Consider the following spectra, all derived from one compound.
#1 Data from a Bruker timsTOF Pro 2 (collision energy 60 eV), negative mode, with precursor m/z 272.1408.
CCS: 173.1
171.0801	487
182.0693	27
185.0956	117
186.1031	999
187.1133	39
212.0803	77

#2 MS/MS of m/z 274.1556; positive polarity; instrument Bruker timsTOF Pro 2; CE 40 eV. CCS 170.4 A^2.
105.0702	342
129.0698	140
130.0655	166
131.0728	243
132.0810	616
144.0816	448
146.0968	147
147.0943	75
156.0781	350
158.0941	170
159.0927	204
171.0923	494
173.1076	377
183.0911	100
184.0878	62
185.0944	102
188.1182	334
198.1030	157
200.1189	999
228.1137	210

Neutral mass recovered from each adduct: 273.1481 from 272.1408 as [M-H]-, 273.1483 from 274.1556 as [M+H]+.
- What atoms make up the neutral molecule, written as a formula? C15H19N3O2
- What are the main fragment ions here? from the [M+H]+ precursor, 200.1189 C12H14N3+; 173.1076 C11H13N2+; 171.0923 C11H11N2+; 156.0781 C6H10N3O2+; 105.0702 C8H9+
- Canonical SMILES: CCOCC(=O)Nc1cc(-c2cccc(C)c2C)n[nH]1
